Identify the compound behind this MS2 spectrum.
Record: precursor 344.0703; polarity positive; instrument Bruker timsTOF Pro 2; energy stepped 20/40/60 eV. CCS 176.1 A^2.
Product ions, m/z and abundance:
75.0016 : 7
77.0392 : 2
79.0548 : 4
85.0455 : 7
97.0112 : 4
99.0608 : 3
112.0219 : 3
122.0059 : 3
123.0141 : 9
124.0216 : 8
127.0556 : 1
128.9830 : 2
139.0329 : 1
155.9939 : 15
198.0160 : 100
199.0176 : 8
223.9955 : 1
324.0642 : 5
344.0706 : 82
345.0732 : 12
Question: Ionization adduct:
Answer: [M+H]+
Question: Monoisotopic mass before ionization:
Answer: 343.0625
Question: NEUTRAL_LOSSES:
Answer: FH (hydrogen fluoride) to 324.0642
Question: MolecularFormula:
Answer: C14H15F2N3OS2
Question: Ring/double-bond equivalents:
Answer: 8
Question: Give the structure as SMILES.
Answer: Cc1ccsc1-c1nsc(NC(=O)CC2CCCC2(F)F)n1
Question: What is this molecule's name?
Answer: 2-(2,2-difluorocyclopentyl)-N-[3-(3-methylthiophen-2-yl)-1,2,4-thiadiazol-5-yl]acetamide
